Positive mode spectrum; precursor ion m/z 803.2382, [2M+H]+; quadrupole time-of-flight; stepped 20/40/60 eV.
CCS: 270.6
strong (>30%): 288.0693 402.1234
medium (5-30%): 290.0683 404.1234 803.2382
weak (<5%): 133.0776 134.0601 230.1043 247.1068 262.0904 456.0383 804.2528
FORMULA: C18H19N5O4S
SMILES: c1(S(=O)(=O)N(C)c2ccc(C(=O)NCc3n[nH]c(=O)[nH]3)cc2)ccc(C)cc1
